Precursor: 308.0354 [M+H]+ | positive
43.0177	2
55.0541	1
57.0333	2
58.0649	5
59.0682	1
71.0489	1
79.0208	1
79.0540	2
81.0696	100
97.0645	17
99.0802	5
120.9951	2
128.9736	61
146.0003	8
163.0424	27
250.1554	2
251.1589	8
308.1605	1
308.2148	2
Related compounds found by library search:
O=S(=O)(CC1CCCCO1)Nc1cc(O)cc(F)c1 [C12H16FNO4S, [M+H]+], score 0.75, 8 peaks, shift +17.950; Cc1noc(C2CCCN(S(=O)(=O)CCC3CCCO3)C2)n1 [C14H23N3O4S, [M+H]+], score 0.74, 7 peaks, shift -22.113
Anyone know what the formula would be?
C11H14ClNO5S
Please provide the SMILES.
O=C(NS(=O)(=O)CC1CCCCO1)c1ccc(Cl)o1
Instrument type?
Orbitrap ID-X
Collision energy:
NCE 20%
